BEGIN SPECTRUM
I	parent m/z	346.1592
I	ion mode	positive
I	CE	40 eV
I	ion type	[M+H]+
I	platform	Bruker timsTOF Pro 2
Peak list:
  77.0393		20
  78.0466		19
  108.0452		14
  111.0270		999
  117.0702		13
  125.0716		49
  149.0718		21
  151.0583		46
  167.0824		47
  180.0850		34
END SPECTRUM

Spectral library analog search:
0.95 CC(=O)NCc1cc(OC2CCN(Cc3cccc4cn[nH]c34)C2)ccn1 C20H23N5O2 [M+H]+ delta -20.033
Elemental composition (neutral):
C18H23N3O2S
Key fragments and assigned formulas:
180.0850 C10H14NS+; 167.0824 C8H11N2O2+; 151.0583 C9H11S+; 125.0716 C6H9N2O+; 111.0270 C6H7S+
Q: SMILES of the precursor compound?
CC(=O)NCc1cc(OC2CCN(Cc3ccc(C)s3)C2)ccn1
Identify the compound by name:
N-{[4-({1-[(5-methylthiophen-2-yl)methyl]pyrrolidin-3-yl}oxy)pyridin-2-yl]methyl}acetamide
